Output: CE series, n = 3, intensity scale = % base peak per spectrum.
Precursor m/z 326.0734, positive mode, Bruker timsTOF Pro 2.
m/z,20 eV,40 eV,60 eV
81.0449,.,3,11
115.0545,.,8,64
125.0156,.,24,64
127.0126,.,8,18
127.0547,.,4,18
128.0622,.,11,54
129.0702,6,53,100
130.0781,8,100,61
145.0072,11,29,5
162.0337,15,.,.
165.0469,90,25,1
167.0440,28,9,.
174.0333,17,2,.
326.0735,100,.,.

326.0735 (C14H17ClN3O2S+) is most intense at low collision energy but is overtaken by 129.0702 (C10H9+) at high collision energy.
Anyone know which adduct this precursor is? [M+H]+
Give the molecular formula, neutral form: C14H16ClN3O2S
Best-matching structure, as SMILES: Cn1cnc(S(=O)(=O)N2CCCC2c2ccc(Cl)cc2)c1
Molecule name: 4-{[2-(4-chlorophenyl)pyrrolidin-1-yl]sulfonyl}-1-methyl-1H-imidazole
